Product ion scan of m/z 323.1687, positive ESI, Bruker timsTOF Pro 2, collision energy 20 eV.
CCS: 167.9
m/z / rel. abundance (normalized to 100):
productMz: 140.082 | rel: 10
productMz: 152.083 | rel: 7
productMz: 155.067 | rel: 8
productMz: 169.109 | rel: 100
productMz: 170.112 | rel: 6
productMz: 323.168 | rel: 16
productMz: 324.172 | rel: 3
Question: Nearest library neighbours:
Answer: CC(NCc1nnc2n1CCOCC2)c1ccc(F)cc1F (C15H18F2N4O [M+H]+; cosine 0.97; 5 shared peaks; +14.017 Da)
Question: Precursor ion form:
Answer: [M+H]+
Question: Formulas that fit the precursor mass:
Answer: C8H22ClF3N8 (+1.9 ppm), C16H20F2N4O (+2.8 ppm), C10H22N6O6 (+4.2 ppm), C16H28F2S2 (+4.3 ppm), C10H23ClN8O2 (-5.7 ppm); 29 CHNOPSFCl formulas within 10 ppm
Question: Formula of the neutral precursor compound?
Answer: C16H20F2N4O
Question: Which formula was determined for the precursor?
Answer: C16H21F2N4O+
Question: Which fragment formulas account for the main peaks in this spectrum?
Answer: 169.109 C7H13N4O+; 155.067 C9H9F2+; 140.082 C6H10N3O+
Question: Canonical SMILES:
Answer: CC(C)(NCc1nnc2n1CCOCC2)c1ccc(F)c(F)c1
